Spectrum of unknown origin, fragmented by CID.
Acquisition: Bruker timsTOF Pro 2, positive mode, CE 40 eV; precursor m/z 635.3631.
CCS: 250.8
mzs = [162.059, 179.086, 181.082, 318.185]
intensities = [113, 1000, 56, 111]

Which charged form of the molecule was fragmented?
[2M+H]+
Computed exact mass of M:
317.1773
MS2 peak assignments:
318.185 C14H28N3O3S+, 162.059 C6H12NO2S+
What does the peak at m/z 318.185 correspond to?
C14H28N3O3S+
Molecular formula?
C14H27N3O3S
Structural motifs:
sulfonamide, urea, piperidine
Deduced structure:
CS(=O)(=O)N1CCCC(NC(=O)NC2CCCCCC2)C1
